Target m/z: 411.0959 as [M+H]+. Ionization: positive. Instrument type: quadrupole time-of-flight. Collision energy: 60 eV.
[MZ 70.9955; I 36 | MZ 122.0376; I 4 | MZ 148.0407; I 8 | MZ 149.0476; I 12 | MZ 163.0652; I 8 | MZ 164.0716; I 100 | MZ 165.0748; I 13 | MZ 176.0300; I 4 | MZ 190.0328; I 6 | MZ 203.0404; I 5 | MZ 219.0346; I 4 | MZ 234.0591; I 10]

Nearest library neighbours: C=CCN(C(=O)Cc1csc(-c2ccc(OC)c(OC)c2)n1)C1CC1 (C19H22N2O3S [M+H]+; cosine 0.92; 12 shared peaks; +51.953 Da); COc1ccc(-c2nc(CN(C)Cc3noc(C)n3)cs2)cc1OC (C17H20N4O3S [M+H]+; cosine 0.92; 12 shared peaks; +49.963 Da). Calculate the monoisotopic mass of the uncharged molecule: 410.0871. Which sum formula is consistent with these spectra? C20H18N4O2S2. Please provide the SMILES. COc1ccc(-c2nc(CSc3ncn(-c4ccccc4)n3)cs2)cc1OC.
